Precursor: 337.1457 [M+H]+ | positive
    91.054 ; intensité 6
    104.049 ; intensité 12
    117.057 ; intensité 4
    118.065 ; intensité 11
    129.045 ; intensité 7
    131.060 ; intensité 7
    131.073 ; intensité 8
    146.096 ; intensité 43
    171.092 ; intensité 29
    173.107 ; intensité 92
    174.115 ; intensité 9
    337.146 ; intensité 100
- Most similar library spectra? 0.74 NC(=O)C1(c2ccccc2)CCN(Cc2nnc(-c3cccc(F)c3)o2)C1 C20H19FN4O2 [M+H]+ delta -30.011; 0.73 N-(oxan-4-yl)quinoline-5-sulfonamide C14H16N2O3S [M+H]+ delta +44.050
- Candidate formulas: C11H18F6N4O (-0.2 ppm), C19H17FN4O (-0.6 ppm), C19H25FS2 (+0.8 ppm), C13H22ClF5N2 (-2.2 ppm), C18H21FO5 (+3.3 ppm); 31 CHNOPSFCl formulas within 5 ppm
- From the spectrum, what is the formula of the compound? C19H17FN4O
- Which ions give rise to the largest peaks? 174.115 C11H14N2+; 173.107 C11H13N2+; 171.092 C11H11N2+; 146.096 C10H12N+; 131.060 C8H7N2+; 129.045 C8H5N2+; 118.065 C8H8N+; 104.049 C7H6N+
- What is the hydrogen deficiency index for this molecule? 13
- Which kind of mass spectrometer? Orbitrap ID-X
- Collision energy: stepped or merged NCE 20/45/60
